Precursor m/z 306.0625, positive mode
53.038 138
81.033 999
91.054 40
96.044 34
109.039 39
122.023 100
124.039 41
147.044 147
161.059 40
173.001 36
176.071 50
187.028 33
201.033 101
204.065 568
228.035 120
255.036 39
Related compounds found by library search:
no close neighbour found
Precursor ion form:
[M+H]+
Possible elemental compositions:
C9H12ClF4N3O2 (-0.6 ppm), C8H13ClN7O2P (-1.5 ppm), C9H14F3NO5S (+2.4 ppm), C14H12ClN3O3 (-4.9 ppm); 29 CHNOPSFCl formulas within 5 ppm
Give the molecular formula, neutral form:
C14H12ClN3O3
Product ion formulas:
204.065 C11H10NO3+; 81.033 C5H5O+; 53.038 C4H5+
Q: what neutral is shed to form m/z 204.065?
C3H3ClN2
Groups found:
amide, furan, pyrazole, aryl chloride
Inferred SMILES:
O=C(NCc1ccco1)c1ccc(Cn2cc(Cl)cn2)o1
Any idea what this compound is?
5-[(4-chloro-1H-pyrazol-1-yl)methyl]-N-(2-furylmethyl)-2-furamide
Instrument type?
Orbitrap ID-X
CE:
stepped or merged NCE 15/20/60
